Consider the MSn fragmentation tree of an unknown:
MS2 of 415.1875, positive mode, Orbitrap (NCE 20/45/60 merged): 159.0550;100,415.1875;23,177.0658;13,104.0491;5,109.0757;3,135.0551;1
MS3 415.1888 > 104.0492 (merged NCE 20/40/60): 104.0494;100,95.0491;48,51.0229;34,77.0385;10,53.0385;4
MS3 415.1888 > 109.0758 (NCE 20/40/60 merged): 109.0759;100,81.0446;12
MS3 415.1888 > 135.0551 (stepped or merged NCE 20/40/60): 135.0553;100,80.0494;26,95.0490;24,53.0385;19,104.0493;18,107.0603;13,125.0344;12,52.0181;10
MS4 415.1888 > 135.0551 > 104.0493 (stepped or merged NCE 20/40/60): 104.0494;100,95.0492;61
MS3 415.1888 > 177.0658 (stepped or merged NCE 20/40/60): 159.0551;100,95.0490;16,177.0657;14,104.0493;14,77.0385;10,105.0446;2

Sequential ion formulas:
C23H23N6O2+ -(C16H17N5O2)-> C7H6N+
C23H23N6O2+ -(C17H14N4O2)-> C6H9N2+
C23H23N6O2+ -(C16H16N4O)-> C7H7N2O+ -(HNO)-> C7H6N+
C23H23N6O2+ -(C14H14N4)-> C9H9N2O2+
1. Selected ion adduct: [M+H]+
2. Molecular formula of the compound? C23H22N6O2
3. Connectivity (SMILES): Cc1cc(NC(=O)c2nn(C)c3ccccc23)ccc1NC(=O)c1cnc2n1CCC2
